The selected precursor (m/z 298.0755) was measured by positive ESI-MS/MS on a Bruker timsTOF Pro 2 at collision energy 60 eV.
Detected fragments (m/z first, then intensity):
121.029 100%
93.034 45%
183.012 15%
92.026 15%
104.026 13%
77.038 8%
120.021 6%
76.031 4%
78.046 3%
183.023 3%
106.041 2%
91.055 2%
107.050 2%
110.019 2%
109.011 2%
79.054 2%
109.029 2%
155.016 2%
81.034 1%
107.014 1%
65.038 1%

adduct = [M+H]+
formula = C13H15NO5S
smiles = CS(=O)(=O)c1ccc(C(=O)NCC2(C(=O)O)CC2)cc1
